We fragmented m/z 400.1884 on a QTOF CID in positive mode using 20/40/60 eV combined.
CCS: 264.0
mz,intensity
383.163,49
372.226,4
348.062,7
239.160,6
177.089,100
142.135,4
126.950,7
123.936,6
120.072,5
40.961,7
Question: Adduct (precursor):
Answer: [M+NH4]+
Question: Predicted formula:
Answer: C16H25F3N2O3S
Question: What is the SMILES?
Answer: N1(C(=O)C2C3CCC(CC3)C2C(F)(F)F)CCCC(CS(N)(=O)=O)C1
